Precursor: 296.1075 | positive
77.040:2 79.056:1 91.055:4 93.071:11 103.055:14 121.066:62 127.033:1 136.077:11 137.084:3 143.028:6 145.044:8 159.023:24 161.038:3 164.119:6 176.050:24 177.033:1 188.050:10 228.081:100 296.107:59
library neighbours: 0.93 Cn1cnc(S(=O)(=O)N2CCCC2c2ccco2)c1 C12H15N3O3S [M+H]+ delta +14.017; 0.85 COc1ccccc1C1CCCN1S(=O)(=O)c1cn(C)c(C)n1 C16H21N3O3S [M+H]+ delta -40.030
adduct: [M+H]+
neutral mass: 295.0991
formula: C13H17N3O3S
fragments: 228.081 C9H14N3O2S+; 121.066 C8H9O+; 103.055 C8H7+
groups: sulfonamide; pyrrolidine; furan; imidazole
smiles: O=S(=O)(c1cn(C)c(C)n1)N1CCCC1c1ccco1
name: 4-{[2-(furan-2-yl)pyrrolidin-1-yl]sulfonyl}-1,2-dimethyl-1H-imidazole
instrument: Bruker timsTOF Pro 2
collision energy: 20 eV
ccs: 162.1
